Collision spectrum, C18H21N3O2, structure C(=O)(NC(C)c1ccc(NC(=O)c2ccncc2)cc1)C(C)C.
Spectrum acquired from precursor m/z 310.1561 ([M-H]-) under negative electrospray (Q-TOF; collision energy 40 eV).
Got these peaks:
78.0352,82% = C5H4N-
86.0615,58% = C4H8NO-
144.0447,17% = C9H6NO-
223.0876,100% = C14H11N2O-
CCS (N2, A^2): 187.9
